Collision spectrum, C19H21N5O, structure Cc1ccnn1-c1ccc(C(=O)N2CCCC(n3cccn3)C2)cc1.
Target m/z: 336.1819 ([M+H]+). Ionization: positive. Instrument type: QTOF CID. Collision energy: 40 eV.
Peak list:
-----
116.051=6 (C8H6N+)
130.067=3 (C9H8N+)
157.077=13 (C10H9N2+)
185.072=100 (C11H9N2O+)
-----
